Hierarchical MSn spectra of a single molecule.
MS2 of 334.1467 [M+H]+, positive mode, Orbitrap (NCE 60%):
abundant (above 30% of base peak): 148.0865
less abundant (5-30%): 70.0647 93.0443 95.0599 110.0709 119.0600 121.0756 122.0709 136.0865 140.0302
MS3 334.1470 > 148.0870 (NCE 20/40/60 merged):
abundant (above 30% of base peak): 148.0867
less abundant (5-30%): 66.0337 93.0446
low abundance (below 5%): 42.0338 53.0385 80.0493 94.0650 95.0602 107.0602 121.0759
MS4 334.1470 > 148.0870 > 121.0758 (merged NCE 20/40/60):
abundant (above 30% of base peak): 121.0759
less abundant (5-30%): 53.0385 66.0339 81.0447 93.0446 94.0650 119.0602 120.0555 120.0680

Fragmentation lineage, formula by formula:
C16H18F2N5O+ -(C8H8F2N2O)-> C8H10N3+ -(CHN)-> C7H9N2+
FORMULA	C16H17F2N5O
SMILES	Cc1ccc(N2CC(N(C)C(=O)Nc3c(F)cccc3F)C2)nn1
